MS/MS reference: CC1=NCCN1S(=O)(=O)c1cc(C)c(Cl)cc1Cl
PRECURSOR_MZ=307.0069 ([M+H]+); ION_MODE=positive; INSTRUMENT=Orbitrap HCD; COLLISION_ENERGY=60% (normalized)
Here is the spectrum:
55.0417:26 83.0604:37 84.0683:8 91.0543:5 98.9997:4 121.0510:4 122.9998:30 124.0076:8 129.0695:3 130.0734:4 132.9609:3 139.0060:3 146.9766:11 158.9765:100 174.9716:18 186.9828:12
